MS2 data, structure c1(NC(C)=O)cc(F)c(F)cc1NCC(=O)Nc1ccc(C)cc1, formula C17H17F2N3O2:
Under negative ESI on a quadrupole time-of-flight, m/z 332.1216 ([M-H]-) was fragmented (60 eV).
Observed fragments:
- 104.0508,7 C7H6N-
- 106.0670,58
- 113.0156,11
- 128.0315,3 C6H4F2N-
- 133.0213,12 C7H2FN2-
- 138.0162,7 C7H2F2N-
- 142.0351,5 C6H4F2N2-
- 143.0418,3 C6H5F2N2-
- 153.0269,100 C7H3F2N2-
- 166.0352,7 C8H4F2N2-
- 167.0412,4 C8H5F2N2-
- 168.0134,4
- 169.0216,4 C7H3F2N2O-
- 181.0217,13 C8H3F2N2O-
Collision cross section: 176.4
